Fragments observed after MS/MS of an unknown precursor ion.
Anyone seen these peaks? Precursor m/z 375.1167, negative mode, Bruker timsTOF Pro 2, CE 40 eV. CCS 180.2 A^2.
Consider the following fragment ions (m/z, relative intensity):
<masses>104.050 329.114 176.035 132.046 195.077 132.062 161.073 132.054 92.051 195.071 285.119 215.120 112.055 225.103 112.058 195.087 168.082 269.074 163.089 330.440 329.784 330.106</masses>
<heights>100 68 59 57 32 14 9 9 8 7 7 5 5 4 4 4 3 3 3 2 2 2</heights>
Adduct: [M+HCOO]-
Formula: C15H17F3N2O3
Name: 3-({[3-methyl-3-(trifluoromethyl)pyrrolidine-1-carbonyl]amino}methyl)benzoic acid
Smiles: CC1(C(F)(F)F)CCN(C(=O)NCc2cccc(C(=O)O)c2)C1
